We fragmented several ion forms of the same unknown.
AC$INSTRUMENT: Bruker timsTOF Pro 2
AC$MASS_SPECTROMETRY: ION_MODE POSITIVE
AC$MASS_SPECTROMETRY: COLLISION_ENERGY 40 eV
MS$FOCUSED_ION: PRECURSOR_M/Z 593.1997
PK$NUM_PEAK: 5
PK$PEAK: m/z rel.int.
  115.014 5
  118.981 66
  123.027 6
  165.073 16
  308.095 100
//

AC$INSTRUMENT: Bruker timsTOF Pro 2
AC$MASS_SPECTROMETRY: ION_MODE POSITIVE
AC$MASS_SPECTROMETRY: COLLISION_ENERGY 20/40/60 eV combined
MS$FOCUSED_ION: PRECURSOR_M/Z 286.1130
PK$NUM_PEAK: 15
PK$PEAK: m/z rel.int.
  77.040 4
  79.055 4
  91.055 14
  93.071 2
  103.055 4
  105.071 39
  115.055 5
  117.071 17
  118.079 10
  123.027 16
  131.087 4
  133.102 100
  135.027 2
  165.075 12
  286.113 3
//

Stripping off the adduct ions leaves 285.1052 from 593.1997 as [2M+Na]+; 285.1057 from 286.1130 as [M+H]+.
1. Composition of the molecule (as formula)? C14H15N5S
2. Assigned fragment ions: from the [2M+Na]+ precursor, 308.095 C14H15N5NaS+, 165.073 C10H13S+, 123.027 C7H7S+
3. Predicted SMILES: CC(C)c1ccc(CSc2ccc3nnnn3n2)cc1
